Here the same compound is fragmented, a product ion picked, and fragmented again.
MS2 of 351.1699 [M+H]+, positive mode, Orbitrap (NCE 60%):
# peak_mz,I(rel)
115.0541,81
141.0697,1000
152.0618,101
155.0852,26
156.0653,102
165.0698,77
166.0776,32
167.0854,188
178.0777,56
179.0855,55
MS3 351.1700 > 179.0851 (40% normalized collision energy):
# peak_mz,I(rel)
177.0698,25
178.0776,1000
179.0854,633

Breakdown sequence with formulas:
C21H23N2O3+ -(C7H12N2O3)-> C14H11+
Candidate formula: C21H22N2O3
Annotated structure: CC(C)c1cc(C(=O)N2CC(OCc3cccc4ccccc34)C2)no1
